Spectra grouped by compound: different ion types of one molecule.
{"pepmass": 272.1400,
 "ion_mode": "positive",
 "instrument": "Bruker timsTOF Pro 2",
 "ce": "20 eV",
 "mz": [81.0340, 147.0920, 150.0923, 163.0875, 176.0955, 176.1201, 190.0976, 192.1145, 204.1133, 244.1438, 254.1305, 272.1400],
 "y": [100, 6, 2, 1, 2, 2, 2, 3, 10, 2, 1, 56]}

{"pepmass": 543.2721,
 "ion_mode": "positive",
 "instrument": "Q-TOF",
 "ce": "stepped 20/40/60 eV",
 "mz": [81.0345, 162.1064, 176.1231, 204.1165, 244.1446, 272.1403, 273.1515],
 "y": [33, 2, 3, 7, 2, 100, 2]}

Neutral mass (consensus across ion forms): 271.1327 from 272.1400 as [M+H]+; 271.1324 from 543.2721 as [2M+H]+
Formula	C15H17N3O2
Fragments	from the [2M+H]+ precursor, 272.1403 C15H18N3O2+; 81.0345 C5H5O+
Smiles	O=C1C(NCc2ccco2)CCCN1c1cccnc1
